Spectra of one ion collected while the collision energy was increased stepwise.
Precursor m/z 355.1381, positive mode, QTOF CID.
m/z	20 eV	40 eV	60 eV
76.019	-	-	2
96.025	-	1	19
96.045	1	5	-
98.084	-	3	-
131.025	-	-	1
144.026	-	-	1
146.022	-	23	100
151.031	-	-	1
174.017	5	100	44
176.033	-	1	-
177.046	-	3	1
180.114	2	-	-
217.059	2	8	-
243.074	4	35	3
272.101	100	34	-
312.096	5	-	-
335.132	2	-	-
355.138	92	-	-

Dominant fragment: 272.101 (C12H13F3N3O+) at low energy, 146.022 (C6H3F3N+) at high energy.
Question: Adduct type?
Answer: [M+H]+
Question: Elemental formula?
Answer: C16H17F3N4O2
Question: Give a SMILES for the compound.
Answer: C(=O)(c1cccnc1C(F)(F)F)N1CCN(Cc2cc(C)no2)CC1
